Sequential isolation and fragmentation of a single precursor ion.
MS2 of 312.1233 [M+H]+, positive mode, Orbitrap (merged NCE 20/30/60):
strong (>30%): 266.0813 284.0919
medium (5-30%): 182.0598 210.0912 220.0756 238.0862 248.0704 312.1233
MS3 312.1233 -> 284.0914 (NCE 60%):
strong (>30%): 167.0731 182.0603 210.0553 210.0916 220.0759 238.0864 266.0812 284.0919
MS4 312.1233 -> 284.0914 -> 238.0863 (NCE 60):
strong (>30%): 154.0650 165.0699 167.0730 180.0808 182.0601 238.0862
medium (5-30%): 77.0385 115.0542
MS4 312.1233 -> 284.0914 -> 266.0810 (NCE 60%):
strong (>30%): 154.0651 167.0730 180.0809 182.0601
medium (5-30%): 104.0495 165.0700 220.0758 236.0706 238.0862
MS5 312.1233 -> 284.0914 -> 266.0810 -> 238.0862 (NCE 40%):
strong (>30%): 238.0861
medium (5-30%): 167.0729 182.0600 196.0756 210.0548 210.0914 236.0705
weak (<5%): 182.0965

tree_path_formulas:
C18H18NO4+ -(C2H4)-> C16H14NO4+ -(CH2O2)-> C15H12NO2+
C18H18NO4+ -(C2H4)-> C16H14NO4+ -(H2O)-> C16H12NO3+ -(CO)-> C15H12NO2+
Elemental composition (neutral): C18H17NO4
Structure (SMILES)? CCOC(=O)c1cc2c(n(-c3ccccc3)c1=O)CCCC2=O
